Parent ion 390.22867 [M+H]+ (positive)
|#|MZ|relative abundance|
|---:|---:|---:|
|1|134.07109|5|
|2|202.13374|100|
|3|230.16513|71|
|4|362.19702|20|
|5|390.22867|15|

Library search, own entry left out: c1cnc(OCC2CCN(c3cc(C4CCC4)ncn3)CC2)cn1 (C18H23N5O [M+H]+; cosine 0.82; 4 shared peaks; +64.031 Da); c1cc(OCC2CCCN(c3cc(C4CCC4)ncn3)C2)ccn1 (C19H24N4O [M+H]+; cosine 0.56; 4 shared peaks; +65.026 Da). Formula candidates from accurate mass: C23H27N5O (-0.4 ppm), C15H31N7O3S (+1.2 ppm), C12H32FN7O4S (-1.7 ppm), C12H29F2N7O5 (+4.0 ppm), C21H32N3O2P (-4.7 ppm); 22 CHNOPSFCl formulas within 5 ppm. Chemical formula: C23H27N5O. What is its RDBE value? 13. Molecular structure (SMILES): Cc1nc2ccccc2c(=O)n1CC1CCN(c2cc(C3CCC3)ncn2)CC1. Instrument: Orbitrap ID-X. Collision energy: 45% (normalized).
